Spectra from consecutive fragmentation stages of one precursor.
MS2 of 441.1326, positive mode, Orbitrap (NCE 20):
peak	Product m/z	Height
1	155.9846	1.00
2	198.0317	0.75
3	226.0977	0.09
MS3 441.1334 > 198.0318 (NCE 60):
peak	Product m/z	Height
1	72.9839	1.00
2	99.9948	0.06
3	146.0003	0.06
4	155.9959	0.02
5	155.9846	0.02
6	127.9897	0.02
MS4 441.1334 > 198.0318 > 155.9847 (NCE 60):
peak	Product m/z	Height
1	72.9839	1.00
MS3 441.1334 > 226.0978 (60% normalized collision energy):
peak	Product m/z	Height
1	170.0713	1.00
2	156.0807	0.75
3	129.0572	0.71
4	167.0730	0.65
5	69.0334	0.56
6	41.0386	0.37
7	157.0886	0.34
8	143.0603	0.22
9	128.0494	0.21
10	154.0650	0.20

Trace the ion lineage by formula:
C22H22ClN4O4+ -(C9H10ClNO3)-> C13H12N3O+
- Ion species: [M+H]+
- Best-fit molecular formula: C22H21ClN4O4
- What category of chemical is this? Organoheterocyclic compounds > Indoles and derivatives > N-alkylindoles
- Predicted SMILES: CC(C)Oc1ncc(-c2nc(-c3cccc4c3ccn4CCCC(=O)O)no2)cc1Cl
